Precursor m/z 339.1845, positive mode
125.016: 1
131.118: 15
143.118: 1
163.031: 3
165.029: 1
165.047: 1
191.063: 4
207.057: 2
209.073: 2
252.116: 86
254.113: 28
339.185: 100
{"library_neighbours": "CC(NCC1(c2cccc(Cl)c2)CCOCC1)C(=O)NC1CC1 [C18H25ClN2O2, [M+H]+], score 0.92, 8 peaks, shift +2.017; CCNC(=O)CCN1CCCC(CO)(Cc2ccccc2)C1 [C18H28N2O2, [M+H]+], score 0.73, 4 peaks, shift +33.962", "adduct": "[M+H]+", "neutral_mass": "338.1761", "formula": "C18H27ClN2O2", "smiles": "CCCNC(=O)C(C)NCC1(c2cccc(Cl)c2)CCOCC1", "name": "2-({[4-(3-chlorophenyl)oxan-4-yl]methyl}amino)-N-propylpropanamide", "instrument": "Bruker timsTOF Pro 2", "collision_energy": "20 eV", "ccs": "186.8"}
